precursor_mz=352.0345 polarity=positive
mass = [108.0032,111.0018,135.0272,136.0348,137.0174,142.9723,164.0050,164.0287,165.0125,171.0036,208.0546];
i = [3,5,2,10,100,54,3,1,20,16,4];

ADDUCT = [M+H]+
FORMULA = C15H14ClN3OS2
PRECURSOR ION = C15H15ClN3OS2+
FRAGMENTS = 171.0036 C8H8ClS+, 165.0125 C7H5N2OS+, 142.9723 C6H4ClS+, 137.0174 C6H5N2S+, 136.0348 C8H8S+
RDBE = 10
SMILES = c1cc(Cl)ccc1SCCNC(=O)Cc1cn2ccsc2n1
INSTRUMENT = Bruker timsTOF Pro 2
COLLISION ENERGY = 40 eV
CCS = 171.3
